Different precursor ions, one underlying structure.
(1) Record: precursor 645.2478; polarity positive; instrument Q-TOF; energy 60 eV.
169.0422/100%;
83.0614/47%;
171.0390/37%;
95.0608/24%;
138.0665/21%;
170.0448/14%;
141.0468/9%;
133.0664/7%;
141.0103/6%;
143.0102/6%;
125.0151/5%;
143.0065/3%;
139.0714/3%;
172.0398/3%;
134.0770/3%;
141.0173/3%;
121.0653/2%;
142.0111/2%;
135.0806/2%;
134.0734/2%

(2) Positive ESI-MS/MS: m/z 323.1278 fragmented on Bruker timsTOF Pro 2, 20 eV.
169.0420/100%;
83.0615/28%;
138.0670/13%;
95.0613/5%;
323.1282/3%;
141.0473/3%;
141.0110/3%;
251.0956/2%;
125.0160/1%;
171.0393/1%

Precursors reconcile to 322.1203 from 645.2478 as [2M+H]+, 322.1205 from 323.1278 as [M+H]+.
{"formula": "C15H19ClN4O2", "fragments": "from the [M+H]+ precursor, 169.0420 C9H10ClO+, 138.0670 C6H8N3O+, 95.0613 C5H7N2+, 83.0615 C4H7N2+", "smiles": "CCOc1cc(Cl)ccc1CNC(=O)NCc1cnn(C)c1"}
